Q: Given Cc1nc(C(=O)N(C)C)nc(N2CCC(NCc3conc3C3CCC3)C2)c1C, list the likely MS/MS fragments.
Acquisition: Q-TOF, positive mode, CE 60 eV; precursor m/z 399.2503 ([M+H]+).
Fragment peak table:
(134.0720 16), (146.0718 14), (157.0762 11), (163.0985 100), (174.1034 23), (191.1297 27), (219.1247 15), (264.1826 15)
CCS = 188.5
